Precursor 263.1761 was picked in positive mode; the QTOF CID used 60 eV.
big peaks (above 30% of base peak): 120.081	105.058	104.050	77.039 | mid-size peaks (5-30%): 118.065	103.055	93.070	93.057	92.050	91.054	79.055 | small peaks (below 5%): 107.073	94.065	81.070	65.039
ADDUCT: [M+H]+
CANDIDATE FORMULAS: C15H22N2O2 (+2.7 ppm), C13H27O3P (-3.7 ppm), C14H27ClO2 (-4.3 ppm); 7 CHNOPSFCl formulas within 10 ppm
FORMULA: C15H22N2O2
SMILES: C1CC(O)CCC1NC(=O)CN(C)c1ccccc1
